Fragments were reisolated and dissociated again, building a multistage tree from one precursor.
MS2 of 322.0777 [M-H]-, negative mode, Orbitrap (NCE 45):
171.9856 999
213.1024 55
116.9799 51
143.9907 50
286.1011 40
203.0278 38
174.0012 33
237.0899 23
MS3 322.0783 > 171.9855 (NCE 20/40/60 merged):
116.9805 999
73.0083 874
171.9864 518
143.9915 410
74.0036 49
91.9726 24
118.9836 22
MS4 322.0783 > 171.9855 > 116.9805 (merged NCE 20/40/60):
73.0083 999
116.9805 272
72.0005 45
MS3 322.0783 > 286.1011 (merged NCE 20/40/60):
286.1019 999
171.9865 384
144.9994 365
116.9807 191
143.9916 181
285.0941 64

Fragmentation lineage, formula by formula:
C15H17ClN3OS- -(C6H15ClN2)-> C9H2NOS- -(C2HNO)-> C7HS-
C15H17ClN3OS- -(ClH)-> C15H16N3OS-
Question: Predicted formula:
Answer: C15H18ClN3OS
Question: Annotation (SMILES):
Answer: CNC1CCCN(C(=O)c2c[nH]cc2-c2ccc(Cl)s2)C1
